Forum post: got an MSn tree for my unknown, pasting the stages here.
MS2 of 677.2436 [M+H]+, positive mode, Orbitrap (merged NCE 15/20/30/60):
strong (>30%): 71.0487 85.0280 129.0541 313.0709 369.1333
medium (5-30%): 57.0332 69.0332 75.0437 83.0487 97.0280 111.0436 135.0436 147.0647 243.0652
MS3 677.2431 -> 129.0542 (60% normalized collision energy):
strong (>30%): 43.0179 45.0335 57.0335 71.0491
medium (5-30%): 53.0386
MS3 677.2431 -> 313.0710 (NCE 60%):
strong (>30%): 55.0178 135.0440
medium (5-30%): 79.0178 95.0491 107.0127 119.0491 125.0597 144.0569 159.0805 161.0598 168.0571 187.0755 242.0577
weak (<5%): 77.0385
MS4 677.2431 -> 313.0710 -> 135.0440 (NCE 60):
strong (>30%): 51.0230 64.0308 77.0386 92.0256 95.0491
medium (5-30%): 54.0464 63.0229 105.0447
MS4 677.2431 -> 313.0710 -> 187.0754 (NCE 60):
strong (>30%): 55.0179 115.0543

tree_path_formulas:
C33H41O15+ -(C27H32O12)-> C6H9O3+
C33H41O15+ -(C16H28O9)-> C17H13O6+
formula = C33H40O15
smiles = COc1ccc(-c2oc3c(CC=C(C)C)c(O)cc(O)c3c(=O)c2OC2OC(C)C(O)C(O)C2OC2OC(CO)C(O)C(O)C2O)cc1
name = Sagittatoside A
main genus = Epimedium
